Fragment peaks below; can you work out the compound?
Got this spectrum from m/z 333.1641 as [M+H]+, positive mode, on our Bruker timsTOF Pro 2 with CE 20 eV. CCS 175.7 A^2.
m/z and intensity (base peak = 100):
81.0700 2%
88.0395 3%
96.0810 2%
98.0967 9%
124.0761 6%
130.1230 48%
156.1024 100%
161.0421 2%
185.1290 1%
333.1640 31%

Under [M+H]+, neutral M equals 333.1641 - 1.0073 = 332.1568 Da.
Taking C18H24N2O2S from the 51 candidates at 10 ppm (+2.9 ppm error, RDBE 8).
The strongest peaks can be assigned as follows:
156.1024 C8H14NO2+, loss of C10H11NS
130.1230 C7H16NO+, loss of C11H9NOS
124.0761 C7H10NO+, loss of C11H15NOS
98.0967 C6H12N+, loss of C12H13NO2S
Substructure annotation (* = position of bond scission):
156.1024 *C(=O)N1CCC(COC)CC1
130.1230 *N1CCC(COC)CC1
124.0761 *CC1CCN(C(*)=O)CC1
98.0967 *CC1CCN(*)CC1
Output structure COCC1CCN(C(=O)NCCc2csc3ccccc23)CC1, formula C18H24N2O2S.
